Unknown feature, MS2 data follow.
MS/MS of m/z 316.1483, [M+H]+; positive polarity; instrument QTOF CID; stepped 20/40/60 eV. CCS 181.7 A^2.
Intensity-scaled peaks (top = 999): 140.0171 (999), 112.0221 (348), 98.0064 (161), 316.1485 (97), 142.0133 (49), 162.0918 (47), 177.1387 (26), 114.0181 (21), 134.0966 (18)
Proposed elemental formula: C17H21N3OS. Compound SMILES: c1ccc(N2CCN(C(=O)CCc3nccs3)CC2)cc1C.
